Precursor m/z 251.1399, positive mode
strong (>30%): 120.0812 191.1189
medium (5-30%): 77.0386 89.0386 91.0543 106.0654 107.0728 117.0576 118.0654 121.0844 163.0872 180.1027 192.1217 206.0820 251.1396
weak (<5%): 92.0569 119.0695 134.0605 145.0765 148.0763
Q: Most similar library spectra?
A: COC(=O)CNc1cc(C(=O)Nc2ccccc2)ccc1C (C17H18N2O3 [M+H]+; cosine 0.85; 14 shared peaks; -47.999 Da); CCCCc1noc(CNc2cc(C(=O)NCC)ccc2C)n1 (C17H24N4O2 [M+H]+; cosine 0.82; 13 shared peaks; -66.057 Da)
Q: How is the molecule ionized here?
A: [M+H]+
Q: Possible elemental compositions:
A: C10H19FN2O4 (-1.0 ppm), C11H23O4P (-3.1 ppm), C13H18N2O3 (+3.5 ppm), C7H19N6O2P (+7.6 ppm); 10 CHNOPSFCl formulas within 10 ppm
Q: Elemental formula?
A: C13H18N2O3
Q: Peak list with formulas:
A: 191.1189 C11H15N2O+; 120.0812 C8H10N+; 91.0543 C7H7+
Q: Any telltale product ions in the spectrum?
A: 77.0386 = phenyl
Q: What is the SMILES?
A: CCNC(=O)c1ccc(C)c(NCC(=O)OC)c1
Q: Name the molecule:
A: methyl 2-{[5-(ethylcarbamoyl)-2-methylphenyl]amino}acetate
Q: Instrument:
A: Bruker timsTOF Pro 2
Q: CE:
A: stepped 20/40/60 eV
Q: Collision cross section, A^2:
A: 157.1
